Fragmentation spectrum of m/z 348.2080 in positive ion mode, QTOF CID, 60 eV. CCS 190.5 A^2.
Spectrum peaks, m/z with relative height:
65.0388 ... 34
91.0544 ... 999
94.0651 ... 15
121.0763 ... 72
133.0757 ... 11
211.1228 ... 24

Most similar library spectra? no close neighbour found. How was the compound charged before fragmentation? [M+H]+. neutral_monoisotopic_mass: 347.1998. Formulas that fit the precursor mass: C22H25N3O (+2.8 ppm), C14H29N5O3S (+4.6 ppm), C17H25F4N3 (+6.5 ppm), C13H28F3N3O4 (-7.1 ppm), C15H22FN9 (+7.2 ppm); 26 CHNOPSFCl formulas within 10 ppm. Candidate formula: C22H25N3O. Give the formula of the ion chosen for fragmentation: C22H26N3O+. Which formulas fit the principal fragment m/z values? 121.0763 C7H9N2+; 91.0544 C7H7+; 65.0388 C5H5+. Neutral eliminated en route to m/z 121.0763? C15H17NO. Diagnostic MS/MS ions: 91.0544 = benzyl/tropylium. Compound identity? N-(1-benzyl-4,5,6,7-tetrahydro-1H-indazol-4-yl)bicyclo[2.2.1]hept-5-ene-2-carboxamide. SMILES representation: O=C(NC1CCCc2c1cnn2Cc1ccccc1)C1CC2C=CC1C2.
